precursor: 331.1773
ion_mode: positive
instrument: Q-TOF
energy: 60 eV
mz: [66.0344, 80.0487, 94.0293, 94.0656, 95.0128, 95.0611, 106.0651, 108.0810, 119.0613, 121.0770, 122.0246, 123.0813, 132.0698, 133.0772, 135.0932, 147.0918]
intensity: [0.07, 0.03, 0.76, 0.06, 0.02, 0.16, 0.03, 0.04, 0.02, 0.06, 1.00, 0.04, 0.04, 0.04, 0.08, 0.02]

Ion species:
[M+H]+
Neutral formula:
C17H22N4O3
In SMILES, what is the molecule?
CCOCC1CN(C(=O)c2ccc(O)nc2)CC1c1cnn(C)c1
Annotated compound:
5-[(3S,4R)-3-(ethoxymethyl)-4-(1-methyl-1H-pyrazol-4-yl)pyrrolidine-1-carbonyl]pyridin-2-ol
